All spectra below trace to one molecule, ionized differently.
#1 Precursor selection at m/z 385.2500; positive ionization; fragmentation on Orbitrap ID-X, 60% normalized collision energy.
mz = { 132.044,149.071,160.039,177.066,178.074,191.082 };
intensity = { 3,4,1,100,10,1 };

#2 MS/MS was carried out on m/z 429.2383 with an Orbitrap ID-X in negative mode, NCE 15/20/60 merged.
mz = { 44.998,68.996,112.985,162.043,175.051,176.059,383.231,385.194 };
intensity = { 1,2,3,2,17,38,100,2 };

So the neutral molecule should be 384.2427 from 385.2500 as [M+H]+, 384.2401 from 429.2383 as [M+HCOO]-.
{"formula": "C23H32N2O3", "fragments": "from the [M+HCOO]- precursor, 383.231 C23H31N2O3-; 176.059 C9H8N2O2-; 175.051 C9H7N2O2-", "smiles": "CC1CCC2C(C)(C)C(O)CCC2(C)C12Cc1c(O)cc3c(c1O2)C(N)=NC3"}
